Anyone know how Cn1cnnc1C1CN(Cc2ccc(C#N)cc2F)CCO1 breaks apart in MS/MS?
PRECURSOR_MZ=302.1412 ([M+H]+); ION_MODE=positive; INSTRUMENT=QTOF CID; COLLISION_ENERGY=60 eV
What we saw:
(84.056;5) C3H6N3+
(107.030;38) C7H4F+
(108.028;7)
(110.072;4) C5H8N3+
(134.041;100) C8H5FN+
Ion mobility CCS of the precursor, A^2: 169.8
